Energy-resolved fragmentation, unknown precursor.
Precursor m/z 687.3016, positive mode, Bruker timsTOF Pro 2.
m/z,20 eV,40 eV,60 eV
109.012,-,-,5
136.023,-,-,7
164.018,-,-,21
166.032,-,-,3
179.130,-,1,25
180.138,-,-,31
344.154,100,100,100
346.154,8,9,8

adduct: [2M+H]+
fragments: 344.154 C17H22N5OS+, 179.130 C9H15N4+, 164.018 C8H6NOS+
formula: C17H21N5OS
smiles: CC(C)(C)c1nnc2n1CCN(Cc1coc(-c3cccs3)n1)C2
